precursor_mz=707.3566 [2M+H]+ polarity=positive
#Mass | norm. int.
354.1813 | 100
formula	C20H23N3O3
fragments	354.1813 C20H24N3O3+
instrument	Bruker timsTOF Pro 2
collision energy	20 eV
ccs	278.4
